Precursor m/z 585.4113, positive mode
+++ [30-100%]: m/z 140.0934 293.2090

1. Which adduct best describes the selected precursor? [2M+H]+
2. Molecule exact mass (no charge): 292.2012
3. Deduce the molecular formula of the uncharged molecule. C14H24N6O
4. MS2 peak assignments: 293.2090 C14H25N6O+; 140.0934 C5H10N5+
5. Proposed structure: n1nnc(CNC(=O)NC2C(C)CCCC2C)n1C1CC1
6. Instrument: Bruker timsTOF Pro 2
7. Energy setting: 20 eV
8. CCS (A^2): 240.6
